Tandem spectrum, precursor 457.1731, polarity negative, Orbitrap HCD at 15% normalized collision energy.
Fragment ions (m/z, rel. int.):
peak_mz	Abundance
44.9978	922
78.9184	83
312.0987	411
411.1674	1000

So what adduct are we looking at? [M+HCOO]-
Elemental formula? C21H24N4O5
Assign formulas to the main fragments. 411.1674 C21H23N4O5-, 312.0987 C16H14N3O4-
2D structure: C(C)(CC)NC(=O)Cn1cccc(-c2nc(-c3ccc(OC)c(OC)c3)no2)c1=O
Proposed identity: N-(BUTAN-2-YL)-2-{3-[3-(3,4-DIMETHOXYPHENYL)-1,2,4-OXADIAZOL-5-YL]-2-OXO-1,2-DIHYDROPYRIDIN-1-YL}ACETAMIDE
